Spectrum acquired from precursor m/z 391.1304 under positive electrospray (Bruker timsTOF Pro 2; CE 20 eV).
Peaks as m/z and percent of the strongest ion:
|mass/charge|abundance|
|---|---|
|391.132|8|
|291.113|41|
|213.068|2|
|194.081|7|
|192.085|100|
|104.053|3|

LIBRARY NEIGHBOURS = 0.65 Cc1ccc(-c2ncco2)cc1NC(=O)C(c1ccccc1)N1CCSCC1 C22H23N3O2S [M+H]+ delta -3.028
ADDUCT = [M+Na]+
CANDIDATE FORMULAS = C17H24N2O5S (+1.6 ppm), C10H24F4N6S2 (-7.7 ppm), C10H16F4N10O (-8.9 ppm); 99 CHNOPSFCl formulas within 10 ppm
FORMULA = C17H24N2O5S
FRAGMENTS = 291.113 C13H20N2NaO2S+; 192.085 C11H14NS+
GROUPS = carboxylic acid; amide; morpholine; thiophene
SMILES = CCc1sc(C(=O)N2CCOC(CN(CC(=O)O)C(C)=O)C2)cc1C
